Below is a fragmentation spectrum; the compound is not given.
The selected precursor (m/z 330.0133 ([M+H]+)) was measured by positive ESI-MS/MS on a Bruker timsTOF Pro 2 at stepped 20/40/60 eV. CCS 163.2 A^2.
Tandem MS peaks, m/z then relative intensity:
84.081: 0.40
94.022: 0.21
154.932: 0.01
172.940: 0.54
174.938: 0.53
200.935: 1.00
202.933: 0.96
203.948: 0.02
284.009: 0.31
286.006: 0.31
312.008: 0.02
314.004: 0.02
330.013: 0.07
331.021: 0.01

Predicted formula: C13H13BrFNO3
Elucidated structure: O=C(O)C1CCCCN1C(=O)c1ccc(Br)c(F)c1
